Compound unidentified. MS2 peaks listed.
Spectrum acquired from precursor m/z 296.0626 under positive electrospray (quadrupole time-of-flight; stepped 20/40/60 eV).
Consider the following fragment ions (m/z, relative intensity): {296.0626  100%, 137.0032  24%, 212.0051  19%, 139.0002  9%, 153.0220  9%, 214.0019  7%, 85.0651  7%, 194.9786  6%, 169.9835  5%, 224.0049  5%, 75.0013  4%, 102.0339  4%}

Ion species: [M+H]+. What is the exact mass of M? 295.0546. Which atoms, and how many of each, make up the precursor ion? C13H15ClN3OS+. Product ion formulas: 212.0051 C8H7ClN3S+, 194.9786 C8H4ClN2S+, 85.0651 C5H9O+. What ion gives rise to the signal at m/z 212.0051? C8H7ClN3S+. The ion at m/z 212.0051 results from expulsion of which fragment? C5H8O. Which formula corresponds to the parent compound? C13H14ClN3OS. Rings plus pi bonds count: 8. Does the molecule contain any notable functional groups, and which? aniline nitrogen, benzene ring, aryl chloride. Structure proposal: Clc1ccccc1-c1nnc(NCC2CCCO2)s1.
